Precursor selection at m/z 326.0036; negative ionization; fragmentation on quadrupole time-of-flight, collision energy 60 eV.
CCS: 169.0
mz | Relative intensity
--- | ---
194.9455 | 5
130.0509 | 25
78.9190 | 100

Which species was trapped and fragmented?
[M-H]-
neutral_monoisotopic_mass:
327.0106
Assigned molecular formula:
C13H14BrNO4
Assigned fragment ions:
194.9455 C8H4BrO-, 130.0509 C5H8NO3-, 78.9190 Br-
Characteristic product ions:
78.9190 = bromide
Compound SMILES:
O=C(O)C1COCCN1C(=O)Cc1cccc(Br)c1
Name:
4-[2-(3-bromophenyl)acetyl]morpholine-3-carboxylic acid
